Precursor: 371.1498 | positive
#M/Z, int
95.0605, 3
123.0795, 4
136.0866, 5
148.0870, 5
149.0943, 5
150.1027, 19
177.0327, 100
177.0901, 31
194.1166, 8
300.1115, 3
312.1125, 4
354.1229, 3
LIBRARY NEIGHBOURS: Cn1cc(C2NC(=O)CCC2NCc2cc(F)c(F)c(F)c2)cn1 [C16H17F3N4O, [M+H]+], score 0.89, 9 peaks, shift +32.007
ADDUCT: [M+H]+
FORMULA: C17H18F4N4O
FRAGMENTS: 312.1125 C15H14F4N3+, 300.1115 C14H14F4N3+, 177.0327 C8H5F4+, 150.1027 C8H12N3+, 148.0870 C8H10N3+, 136.0866 C7H10N3+
NAME: (5R,6S)-5-({[2-fluoro-5-(trifluoromethyl)phenyl]methyl}amino)-6-(1-methyl-1H-pyrazol-4-yl)piperidin-2-one
SMILES: C(F)(F)(F)c1ccc(F)c(CNC2CCC(=O)NC2c2cnn(C)c2)c1
INSTRUMENT: Bruker timsTOF Pro 2
COLLISION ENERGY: 40 eV
CCS: 182.4
